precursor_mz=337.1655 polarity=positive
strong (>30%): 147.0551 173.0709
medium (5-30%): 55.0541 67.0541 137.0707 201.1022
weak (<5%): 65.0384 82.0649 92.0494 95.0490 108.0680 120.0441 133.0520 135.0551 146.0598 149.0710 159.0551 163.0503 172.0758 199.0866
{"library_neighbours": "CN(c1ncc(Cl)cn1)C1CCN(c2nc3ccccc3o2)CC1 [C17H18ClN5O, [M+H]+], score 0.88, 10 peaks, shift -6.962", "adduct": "[M+H]+", "neutral_mass": "336.1586", "formula": "C19H20N4O2", "fragments": "201.1022 C12H13N2O+; 173.0709 C10H9N2O+; 147.0551 C8H7N2O+; 137.0707 C7H9N2O+; 67.0541 C5H7+", "groups": "benzene ring; pyrrolidine", "smiles": "c1ccc2oc(N3CCC(COc4ccc(C5CC5)nn4)C3)nc2c1", "instrument": "Orbitrap ID-X", "collision_energy": "60% (normalized)"}
